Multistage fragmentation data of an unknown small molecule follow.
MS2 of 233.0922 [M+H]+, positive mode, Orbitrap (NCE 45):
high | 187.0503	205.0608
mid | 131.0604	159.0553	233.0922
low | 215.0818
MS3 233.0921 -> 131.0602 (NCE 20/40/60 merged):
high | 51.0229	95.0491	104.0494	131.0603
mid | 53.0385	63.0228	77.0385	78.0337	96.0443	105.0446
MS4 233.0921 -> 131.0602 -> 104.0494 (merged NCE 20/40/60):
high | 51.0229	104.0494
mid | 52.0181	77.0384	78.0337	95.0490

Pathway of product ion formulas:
C12H13N2O3+ -(C4H6O3)-> C8H7N2+ -(CHN)-> C7H6N+
What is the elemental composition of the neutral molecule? C12H12N2O3. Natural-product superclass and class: Alkaloids / Nicotinic acid alkaloids / Pyridine alkaloids. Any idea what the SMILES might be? CCn1cc(C(=O)O)c(=O)c2ccc(C)nc21. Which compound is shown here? nalidixic acid.
